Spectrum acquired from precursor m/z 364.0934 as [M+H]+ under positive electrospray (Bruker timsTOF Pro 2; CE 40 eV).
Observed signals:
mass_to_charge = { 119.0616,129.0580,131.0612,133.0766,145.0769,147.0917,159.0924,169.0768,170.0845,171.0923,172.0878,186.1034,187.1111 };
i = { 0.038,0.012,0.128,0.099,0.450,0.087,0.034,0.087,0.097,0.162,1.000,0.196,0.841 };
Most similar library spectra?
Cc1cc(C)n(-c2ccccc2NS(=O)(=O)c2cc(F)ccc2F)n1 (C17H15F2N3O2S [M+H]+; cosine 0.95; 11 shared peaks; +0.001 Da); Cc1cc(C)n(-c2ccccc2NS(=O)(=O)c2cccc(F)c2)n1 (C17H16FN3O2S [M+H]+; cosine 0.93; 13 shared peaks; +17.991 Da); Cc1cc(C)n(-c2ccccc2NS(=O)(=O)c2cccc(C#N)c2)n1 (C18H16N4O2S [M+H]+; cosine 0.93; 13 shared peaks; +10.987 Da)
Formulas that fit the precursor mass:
C12H18F5N3S2 (-0.3 ppm), C20H9N7O (-2.0 ppm), C17H15F2N3O2S (+2.3 ppm); 115 CHNOPSFCl formulas within 10 ppm
Write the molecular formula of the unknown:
C17H15F2N3O2S
Assigned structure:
Cc1cc(C)n(-c2ccccc2NS(=O)(=O)c2c(F)cccc2F)n1
